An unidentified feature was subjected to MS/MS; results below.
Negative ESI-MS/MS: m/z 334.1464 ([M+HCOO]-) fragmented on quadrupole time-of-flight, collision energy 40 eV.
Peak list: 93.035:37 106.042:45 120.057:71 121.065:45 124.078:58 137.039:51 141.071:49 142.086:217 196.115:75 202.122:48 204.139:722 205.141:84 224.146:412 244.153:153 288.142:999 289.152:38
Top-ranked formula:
C14H21F2NO3
Proposed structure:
O=C(O)CC1CCN(C(=O)C2CCC(F)(F)CC2)CC1
Any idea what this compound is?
2-[1-(4,4-difluorocyclohexanecarbonyl)piperidin-4-yl]acetic acid
